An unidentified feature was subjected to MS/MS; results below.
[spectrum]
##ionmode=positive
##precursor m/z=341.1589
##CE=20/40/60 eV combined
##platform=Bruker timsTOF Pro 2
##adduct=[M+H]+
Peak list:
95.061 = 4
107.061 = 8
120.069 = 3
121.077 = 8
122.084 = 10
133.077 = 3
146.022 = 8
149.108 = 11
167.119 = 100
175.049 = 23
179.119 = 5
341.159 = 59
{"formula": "C16H19F3N4O", "smiles": "Cn1ccnc1C1OCCCC1CNc1ccc(C(F)(F)F)cn1"}
